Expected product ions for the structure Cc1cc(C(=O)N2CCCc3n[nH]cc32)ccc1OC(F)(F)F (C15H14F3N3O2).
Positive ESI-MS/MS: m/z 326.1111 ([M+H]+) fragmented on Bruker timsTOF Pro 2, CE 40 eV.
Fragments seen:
M/Z,height,ion
109.046,0.12,
175.037,0.05,C8H6F3O+
203.032,1.00,C9H6F3O2+
Collision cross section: 180.9
